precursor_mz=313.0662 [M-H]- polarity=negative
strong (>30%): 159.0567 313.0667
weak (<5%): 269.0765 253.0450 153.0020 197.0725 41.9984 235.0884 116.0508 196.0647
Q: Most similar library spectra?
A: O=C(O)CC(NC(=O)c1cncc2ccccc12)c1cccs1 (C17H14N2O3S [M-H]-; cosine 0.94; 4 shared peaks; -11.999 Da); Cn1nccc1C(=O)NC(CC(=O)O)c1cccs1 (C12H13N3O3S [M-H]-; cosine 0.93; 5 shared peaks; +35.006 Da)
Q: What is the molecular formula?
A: C16H14N2O3S
Q: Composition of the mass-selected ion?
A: C16H13N2O3S-
Q: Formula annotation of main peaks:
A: 269.0765 C15H13N2OS-; 253.0450 C14H9N2OS-; 197.0725 C12H9N2O-; 159.0567 C9H7N2O-; 153.0020 C7H5O2S-
Q: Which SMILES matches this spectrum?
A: O=C(O)CC(NC(=O)c1ccc2cc[nH]c2c1)c1cccs1
Q: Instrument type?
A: Orbitrap ID-X
Q: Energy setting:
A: 20% (normalized)
